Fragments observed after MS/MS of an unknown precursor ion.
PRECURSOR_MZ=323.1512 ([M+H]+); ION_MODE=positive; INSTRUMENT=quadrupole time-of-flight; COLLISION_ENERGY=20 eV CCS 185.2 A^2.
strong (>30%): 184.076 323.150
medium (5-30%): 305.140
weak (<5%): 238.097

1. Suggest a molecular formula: C18H18N4O2
2. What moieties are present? amide; benzene ring; pyrimidine
3. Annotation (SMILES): Cc1cc(=O)[nH]c(CNC(=O)c2ccc(Cn3cccc3)cc2)n1
4. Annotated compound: N-[(4-methyl-6-oxo-1,6-dihydropyrimidin-2-yl)methyl]-4-[(1H-pyrrol-1-yl)methyl]benzamide
